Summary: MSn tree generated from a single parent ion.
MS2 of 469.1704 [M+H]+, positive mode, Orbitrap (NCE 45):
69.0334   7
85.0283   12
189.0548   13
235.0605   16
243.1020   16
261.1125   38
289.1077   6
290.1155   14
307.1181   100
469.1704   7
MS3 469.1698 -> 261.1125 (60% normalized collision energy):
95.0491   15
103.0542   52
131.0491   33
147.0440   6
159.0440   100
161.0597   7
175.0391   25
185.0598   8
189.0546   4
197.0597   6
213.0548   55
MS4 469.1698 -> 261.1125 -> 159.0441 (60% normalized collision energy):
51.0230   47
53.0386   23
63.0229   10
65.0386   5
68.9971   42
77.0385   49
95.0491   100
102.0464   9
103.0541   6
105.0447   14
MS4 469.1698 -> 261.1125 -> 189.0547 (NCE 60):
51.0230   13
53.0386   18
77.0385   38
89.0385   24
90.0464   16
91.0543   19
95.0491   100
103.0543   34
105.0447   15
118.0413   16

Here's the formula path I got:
C22H29O11+ -(C7H12O7)-> C15H17O4+ -(C5H10O2)-> C10H7O2+
C22H29O11+ -(C7H12O7)-> C15H17O4+ -(C4H8O)-> C11H9O3+
Q: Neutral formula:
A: C22H28O11
Q: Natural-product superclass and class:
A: Polyketides > Chromanes
Q: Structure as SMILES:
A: C(O)C1OC(OCc2cc(=O)c3c(OC)c4c(cc3o2)OC(C(C)(C)O)C4)C(O)C(O)C1O
Q: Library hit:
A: Prim-O-glucosylcimifugin
Q: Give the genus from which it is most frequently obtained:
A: Saposhnikovia
